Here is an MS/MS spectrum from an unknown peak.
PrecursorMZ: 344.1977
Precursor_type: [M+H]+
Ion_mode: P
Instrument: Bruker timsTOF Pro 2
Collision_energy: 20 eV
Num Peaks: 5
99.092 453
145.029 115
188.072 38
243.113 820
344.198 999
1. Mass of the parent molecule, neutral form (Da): 343.1896
2. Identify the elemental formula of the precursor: C19H26N3O3+
3. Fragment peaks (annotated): 243.113 C14H15N2O2+, 188.072 C11H10NO2+, 145.029 C9H5O2+, 99.092 C5H11N2+
4. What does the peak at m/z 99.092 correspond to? C5H11N2+
5. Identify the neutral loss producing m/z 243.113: C5H11NO
6. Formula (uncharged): C19H25N3O3
7. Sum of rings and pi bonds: 9
8. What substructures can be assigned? amide, tertiary amine, benzene ring, piperazine, furan
9. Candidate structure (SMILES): CCC(C)NC(=O)CN1CCN(C(=O)c2coc3ccccc23)CC1
